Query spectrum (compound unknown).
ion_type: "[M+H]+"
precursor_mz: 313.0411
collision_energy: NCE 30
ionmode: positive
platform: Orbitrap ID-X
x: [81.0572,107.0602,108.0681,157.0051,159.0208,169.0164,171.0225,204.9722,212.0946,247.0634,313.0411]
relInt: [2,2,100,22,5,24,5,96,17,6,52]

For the [M+H]+ case the neutral comes to 313.0411 - 1.0073 = 312.0338 Da.
Searched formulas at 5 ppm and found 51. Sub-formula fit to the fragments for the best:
C13H13ClN2O3S +0.9 ppm, 100%
C12H13N2O4PS +1.5 ppm, 94%
C7H8F3N6O3P -3.0 ppm, 92%
Record: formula C13H13ClN2O3S; mass accuracy +0.9 ppm; RDBE 8; chosen by fragment support.
Reading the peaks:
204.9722 C7H6ClO3S+, loss of C6H8N2
171.0225 C6H7N2O2S+, loss of C7H7ClO
108.0681 C6H8N2+, loss of C7H6ClO3S
Substructures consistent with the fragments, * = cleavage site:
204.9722 *S(=O)(=O)c1ccc(Cl)c(OC)c1
171.0225 *S(=O)(=O)Nc1cccc(C)n1
108.0681 *Nc1cccc(C)n1
Confirmed: COc1cc(S(=O)(=O)Nc2cccc(C)n2)ccc1Cl (C13H13ClN2O3S).
